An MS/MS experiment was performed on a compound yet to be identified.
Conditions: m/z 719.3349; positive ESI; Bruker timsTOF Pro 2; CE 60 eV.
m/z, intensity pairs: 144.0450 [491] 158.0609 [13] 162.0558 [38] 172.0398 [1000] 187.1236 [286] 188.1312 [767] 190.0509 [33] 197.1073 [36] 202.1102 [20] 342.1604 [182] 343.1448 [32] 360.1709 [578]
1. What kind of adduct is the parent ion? [2M+H]+
2. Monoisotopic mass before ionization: 359.1634
3. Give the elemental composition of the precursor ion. C44H43N6O4+
4. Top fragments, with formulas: 360.1709 C22H22N3O2+; 188.1312 C12H16N2+; 172.0398 C10H6NO2+
5. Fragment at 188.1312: C12H16N2+
6. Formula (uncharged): C22H21N3O2
7. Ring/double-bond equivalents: 14
8. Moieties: amide; aniline nitrogen; benzene ring; pyridine; piperidine
9. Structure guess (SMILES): O=C(c1cc2ccccc2c(=O)[nH]1)N1CC2CCCCN2c2ccccc21
10. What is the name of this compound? 3-{5H,6H,6aH,7H,8H,9H,10H-pyrido[1,2-a]quinoxaline-5-carbonyl}-1,2-dihydroisoquinolin-1-one
